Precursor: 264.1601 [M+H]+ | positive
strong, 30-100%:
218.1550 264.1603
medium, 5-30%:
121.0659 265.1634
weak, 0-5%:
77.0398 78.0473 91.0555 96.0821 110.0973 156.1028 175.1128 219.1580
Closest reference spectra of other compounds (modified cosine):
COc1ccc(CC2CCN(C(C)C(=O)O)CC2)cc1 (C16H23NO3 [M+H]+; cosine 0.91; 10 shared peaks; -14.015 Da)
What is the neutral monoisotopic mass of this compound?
263.1521
Formulas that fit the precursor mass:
C8H21N7OS (0.0 ppm), C15H21NO3 (+2.6 ppm), C13H23F2NS (+3.4 ppm), C9H22N5O2P (+6.5 ppm); 8 CHNOPSFCl formulas within 10 ppm
Which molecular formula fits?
C15H21NO3
Diagnostic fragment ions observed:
121.0659 = methoxybenzyl, 91.0555 = benzyl/tropylium, 77.0398 = phenyl
Structure, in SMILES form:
COc1ccc(CC2CCN(CC(=O)O)CC2)cc1
MS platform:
Bruker timsTOF Pro 2
CE:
20/40/60 eV combined
Collision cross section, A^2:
168.7
